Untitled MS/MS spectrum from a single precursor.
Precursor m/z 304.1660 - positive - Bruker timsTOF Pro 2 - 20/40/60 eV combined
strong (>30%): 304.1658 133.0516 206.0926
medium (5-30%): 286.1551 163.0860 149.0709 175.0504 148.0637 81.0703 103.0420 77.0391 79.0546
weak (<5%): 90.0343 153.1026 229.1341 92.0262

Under [M+H]+, neutral M equals 304.1660 - 1.0073 = 303.1587 Da.
A 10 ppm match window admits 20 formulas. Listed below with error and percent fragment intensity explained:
C9H21N9OS -0.8 ppm, 67%
C16H21N3O3 +1.4 ppm, 68%
C9H18FN9O2 +6.5 ppm, 63%
C14H18FN7 -6.8 ppm, 55%
Fragment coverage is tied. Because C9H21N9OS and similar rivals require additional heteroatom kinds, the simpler C16H21N3O3 is chosen (+1.4 ppm; RDBE 8).
Diagnostic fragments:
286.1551 C16H20N3O2+, loss of water (H2O)
206.0926 C10H12N3O2+, loss of C6H10O
175.0504 C9H7N2O2+, loss of C7H15NO
163.0860 C9H11N2O+, loss of C7H11NO2
149.0709 C8H9N2O+, loss of C8H13NO2
148.0637 C8H8N2O+, loss of C8H14NO2
81.0703 C6H9+, loss of C10H13N3O3
Suggested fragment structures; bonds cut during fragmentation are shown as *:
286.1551 *C1CCCCC1N(C)c1nnc(-c2ccc(OC)cc2)o1
206.0926 *N(C)c1nnc(-c2ccc(OC)cc2)o1
175.0504 *c1nnc(-c2ccc(OC)cc2)o1
81.0703 *C1CCCCC1*
Formula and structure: C16H21N3O3; COc1ccc(-c2nnc(N(C)C3CCCCC3O)o2)cc1
